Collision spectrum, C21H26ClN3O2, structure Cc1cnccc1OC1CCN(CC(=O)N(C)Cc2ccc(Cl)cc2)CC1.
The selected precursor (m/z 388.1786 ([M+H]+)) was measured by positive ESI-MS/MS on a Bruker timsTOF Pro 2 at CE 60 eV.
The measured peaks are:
strong (>30%): 125.016 [C7H6Cl+]
medium (5-30%): 89.039 [C7H5+] 96.081 [C6H10N+] 110.060 [C6H8NO+]
weak (<5%): 99.001 162.092 [C10H12NO+]
CCS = 196.5
